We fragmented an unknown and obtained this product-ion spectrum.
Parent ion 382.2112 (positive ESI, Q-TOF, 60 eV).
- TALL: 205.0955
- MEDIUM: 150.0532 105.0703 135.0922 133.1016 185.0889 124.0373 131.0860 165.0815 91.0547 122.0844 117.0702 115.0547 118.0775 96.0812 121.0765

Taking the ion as [M+H]+, the neutral mass is 382.2112 - 1.0073 = 381.2039 Da.
Formula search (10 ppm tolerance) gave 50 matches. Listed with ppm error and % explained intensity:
C20H26F3N3O +3.0 ppm, 94%
C15H27N9OS -5.3 ppm, 94%
C17H27N5O5 +7.1 ppm, 94%
Fragment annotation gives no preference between C20H26F3N3O and C17H27N5O5; C20H26F3N3O is the formula (+3.0 ppm, RDBE 8).
Annotated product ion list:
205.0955 C9H12F3N2+, loss of C11H15NO
185.0889 C9H11F2N2+, loss of C11H16FNO
165.0815 C9H10FN2+, loss of C11H17F2NO
135.0922 C8H11N2+, loss of C12H16F3NO
133.1016 C10H13+, loss of C10H14F3N3O
131.0860 C10H11+, loss of C10H16F3N3O
105.0703 C8H9+, loss of C12H18F3N3O
Each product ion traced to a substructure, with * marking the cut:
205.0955 *C(C)c1c(C)nn(CC(F)(F)F)c1C
135.0922 *Cn1nc(C)c(C(*)C)c1C
133.1016 *CCc1cc(C)cc(C)c1
131.0860 *CCc1cc(C)cc(C)c1
Record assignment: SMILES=Cc1cc(C)cc(CCNC(=O)C(C)c2c(C)nn(CC(F)(F)F)c2C)c1; formula=C20H26F3N3O
